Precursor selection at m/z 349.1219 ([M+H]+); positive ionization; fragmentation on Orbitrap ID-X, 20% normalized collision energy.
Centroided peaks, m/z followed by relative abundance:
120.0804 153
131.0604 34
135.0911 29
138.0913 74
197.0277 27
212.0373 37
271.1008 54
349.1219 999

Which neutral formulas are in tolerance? C17H20N2O4S (+0.7 ppm), C14H18F2N2O6 (+3.8 ppm), C12H20F4N2O3S (+4.4 ppm); 49 CHNOPSFCl formulas within 5 ppm. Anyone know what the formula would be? C17H20N2O4S. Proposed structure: CCc1cccnc1CNS(=O)(=O)c1cc(C(=O)O)cc(C)c1C.
